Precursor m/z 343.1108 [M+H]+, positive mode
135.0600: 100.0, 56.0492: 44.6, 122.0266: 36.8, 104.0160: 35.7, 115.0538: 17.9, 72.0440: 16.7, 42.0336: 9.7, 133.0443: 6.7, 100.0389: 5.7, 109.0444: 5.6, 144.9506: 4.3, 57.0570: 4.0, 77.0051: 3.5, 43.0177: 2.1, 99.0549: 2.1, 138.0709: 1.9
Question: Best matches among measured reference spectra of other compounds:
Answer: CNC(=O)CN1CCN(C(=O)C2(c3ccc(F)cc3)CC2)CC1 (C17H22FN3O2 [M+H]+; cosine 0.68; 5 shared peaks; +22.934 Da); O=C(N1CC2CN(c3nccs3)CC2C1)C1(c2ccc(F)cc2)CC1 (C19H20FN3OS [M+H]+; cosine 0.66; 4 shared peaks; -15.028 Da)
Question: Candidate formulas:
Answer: C14H22F3O2PS (+1.5 ppm), C26H14O (-2.8 ppm), C15H19FN2O4S (-4.2 ppm), C11H20F5O4P (+4.6 ppm); 45 CHNOPSFCl formulas within 5 ppm
Question: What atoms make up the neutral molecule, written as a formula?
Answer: C15H19FN2O4S
Question: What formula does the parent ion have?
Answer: C15H20FN2O4S+
Question: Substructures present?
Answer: amide, sulfone, benzene ring, aryl fluoride
Question: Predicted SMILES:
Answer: C1CS(=O)(=O)C(c2ccccc2F)CCN1C(=O)CNC(C)=O
Question: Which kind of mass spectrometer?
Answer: Orbitrap ID-X
Question: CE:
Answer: NCE 60
